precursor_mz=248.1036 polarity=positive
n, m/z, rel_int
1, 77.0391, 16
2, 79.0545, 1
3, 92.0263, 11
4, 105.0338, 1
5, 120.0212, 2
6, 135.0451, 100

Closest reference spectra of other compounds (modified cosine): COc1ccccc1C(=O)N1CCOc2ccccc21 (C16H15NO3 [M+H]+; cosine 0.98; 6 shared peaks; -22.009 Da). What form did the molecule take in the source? [M+H]+. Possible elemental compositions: C9H14FN3O4 (-2.1 ppm), C12H13N3O3 (+2.6 ppm), C10H18NO4P (-4.1 ppm), C6H15F2N3O5 (-6.7 ppm), C12H16ClF2N (+9.7 ppm); 14 CHNOPSFCl formulas within 10 ppm. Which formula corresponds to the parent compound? C12H13N3O3. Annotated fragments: 135.0451 C8H7O2+; 92.0263 C4H2N3+; 77.0391 C6H5+. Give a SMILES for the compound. CCc1nonc1NC(=O)c1ccccc1OC. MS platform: Bruker timsTOF Pro 2. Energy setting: 20/40/60 eV combined. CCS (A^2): 149.3.
